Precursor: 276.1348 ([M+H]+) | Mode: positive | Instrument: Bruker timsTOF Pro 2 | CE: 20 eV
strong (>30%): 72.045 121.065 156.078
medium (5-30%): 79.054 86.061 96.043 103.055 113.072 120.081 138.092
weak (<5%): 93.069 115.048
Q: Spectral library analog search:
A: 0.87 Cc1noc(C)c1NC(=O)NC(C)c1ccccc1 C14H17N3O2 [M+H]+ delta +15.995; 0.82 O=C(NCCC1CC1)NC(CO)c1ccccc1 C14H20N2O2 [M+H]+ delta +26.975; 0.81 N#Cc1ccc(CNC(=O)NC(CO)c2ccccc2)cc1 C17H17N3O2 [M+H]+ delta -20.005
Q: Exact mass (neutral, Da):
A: 275.1270
Q: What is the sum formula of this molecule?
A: C14H17N3O3
Q: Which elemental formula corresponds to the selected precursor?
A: C14H18N3O3+
Q: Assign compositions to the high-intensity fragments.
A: 156.078 C6H10N3O2+; 121.065 C8H9O+; 120.081 C8H10N+; 113.072 C5H9N2O+; 103.055 C8H7+; 96.043 C5H6NO+; 79.054 C6H7+; 72.045 C3H6NO+
Q: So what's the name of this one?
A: 3-(3,5-dimethyl-1,2-oxazol-4-yl)-1-[(1S)-2-hydroxy-1-phenylethyl]urea
Q: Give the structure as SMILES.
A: Cc1noc(C)c1NC(=O)NC(CO)c1ccccc1
